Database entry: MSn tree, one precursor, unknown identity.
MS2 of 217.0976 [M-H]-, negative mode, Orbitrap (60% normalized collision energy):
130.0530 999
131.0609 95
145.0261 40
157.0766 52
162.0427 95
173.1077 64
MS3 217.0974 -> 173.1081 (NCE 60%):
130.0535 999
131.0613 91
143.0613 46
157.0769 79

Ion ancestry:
C12H13N2O2- -(CO2)-> C11H13N2-
Q: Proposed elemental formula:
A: C12H14N2O2
Q: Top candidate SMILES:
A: CC(C)(Cc1nc2ccccc2[nH]1)C(=O)O
